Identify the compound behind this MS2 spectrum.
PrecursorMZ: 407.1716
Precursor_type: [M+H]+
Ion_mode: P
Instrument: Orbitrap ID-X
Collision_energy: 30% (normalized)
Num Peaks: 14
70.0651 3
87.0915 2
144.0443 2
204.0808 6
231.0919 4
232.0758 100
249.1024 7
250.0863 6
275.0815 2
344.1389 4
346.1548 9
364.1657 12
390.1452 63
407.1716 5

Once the [M+H]+ adduct is accounted for, M = 407.1716 - 1.0073 = 406.1643 Da.
Filtering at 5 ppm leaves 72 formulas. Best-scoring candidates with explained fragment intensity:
C13H24FN8O4P +0.3 ppm, 100%
C22H22N4O4 +0.5 ppm, 100%
C12H20F2N10O4 +1.5 ppm, 100%
Rather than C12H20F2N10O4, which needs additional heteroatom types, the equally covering C22H22N4O4 is selected (+0.5 ppm, RDBE 14).
Peak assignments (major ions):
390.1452 C22H20N3O4+, loss of ammonia (H3N)
364.1657 C21H22N3O3+, loss of isocyanic acid (CHNO)
346.1548 C21H20N3O2+, loss of CH3NO2
249.1024 C16H13N2O+, loss of C6H10N2O3
232.0758 C16H10NO+, loss of C6H13N3O3
231.0919 C16H11N2+, loss of C6H12N2O4
204.0808 C15H10N+, loss of C7H13N3O4
Structural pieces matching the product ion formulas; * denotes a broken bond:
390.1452 *C(=O)NCCCC(NC(=O)c1cc(-c2ccccc2)nc2ccccc12)C(=O)O
364.1657 *NCCCC(NC(=O)c1cc(-c2ccccc2)nc2ccccc12)C(=O)O
249.1024 *NC(=O)c1cc(-c2ccccc2)nc2ccccc12
232.0758 *C(=O)c1cc(-c2ccccc2)nc2ccccc12
Confirmed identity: EiM08-12208, C22H22N4O4, NC(=O)NCCCC(NC(=O)c1cc(-c2ccccc2)nc2ccccc12)C(=O)O
Compound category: Quinolines and derivatives / Phenylquinolines
